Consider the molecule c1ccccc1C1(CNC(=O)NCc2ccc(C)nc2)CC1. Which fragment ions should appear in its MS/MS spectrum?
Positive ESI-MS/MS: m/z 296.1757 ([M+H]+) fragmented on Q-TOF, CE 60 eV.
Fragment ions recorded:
- abundant: 107.074 [C7H9N+], 149.072 [C8H9N2O+]
- less abundant: 77.039 [C6H5+], 92.050 [C6H6N+], 94.066 [C6H8N+], 106.066 [C7H8N+]
- low abundance: 79.055 [C6H7+], 91.055 [C7H7+], 93.058 [C6H7N+], 103.055 [C8H7+], 121.077 [C7H9N2+]
CCS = 167.3
